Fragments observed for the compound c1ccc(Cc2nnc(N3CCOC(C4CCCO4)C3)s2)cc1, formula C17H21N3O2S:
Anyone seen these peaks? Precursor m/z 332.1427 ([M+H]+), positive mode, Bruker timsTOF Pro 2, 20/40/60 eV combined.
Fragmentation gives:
332.143:1000|248.085:41|236.085:59|218.075:200|175.033:78|117.058:36|116.050:23|97.065:153|91.055:315|79.054:27
